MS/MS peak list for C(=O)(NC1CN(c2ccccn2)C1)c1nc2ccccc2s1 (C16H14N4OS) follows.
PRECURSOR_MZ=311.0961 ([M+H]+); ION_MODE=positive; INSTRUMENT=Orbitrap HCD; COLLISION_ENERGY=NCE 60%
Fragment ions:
peak_list = {
    107.0602: (999, "C6H7N2+"),
    176.0818: (892, "C9H10N3O+"),
    136.0214: (56, "C7H6NS+"),
    133.0759: (50, "C8H9N2+"),
    96.0442: 36
}
